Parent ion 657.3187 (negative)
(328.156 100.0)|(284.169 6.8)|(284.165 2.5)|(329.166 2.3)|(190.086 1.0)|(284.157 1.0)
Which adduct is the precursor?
[2M-H]-
Monoisotopic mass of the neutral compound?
329.1627
Q: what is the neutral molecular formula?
C19H23NO4
Peak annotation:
328.156 C19H22NO4-
Molecular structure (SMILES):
COc1ccc(C2CC2C(=O)N2CCC3(C(=O)O)CCCC23)cc1
Which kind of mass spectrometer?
Bruker timsTOF Pro 2
Energy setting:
40 eV
Collision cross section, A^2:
248.2
